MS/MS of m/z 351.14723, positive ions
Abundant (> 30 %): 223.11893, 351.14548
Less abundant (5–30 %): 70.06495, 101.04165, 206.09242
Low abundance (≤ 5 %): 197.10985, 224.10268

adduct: [M+H]+
candidate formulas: C9H25ClFN6O3P (+0.3 ppm), C16H22N4O3S (-3.7 ppm), C13H23ClF4N2O2 (+4.4 ppm); 36 CHNOPSFCl formulas within 5 ppm
formula: C16H22N4O3S
fragments: 223.11893 C10H15N4O2+, 206.09242 C10H12N3O2+, 101.04165 C5H9S+
smiles: Cc1nc(C(=O)N2CCC(NC(=O)C3CCCSC3)C2)cc(=O)[nH]1
instrument: Orbitrap ID-X
collision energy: 20% (normalized)
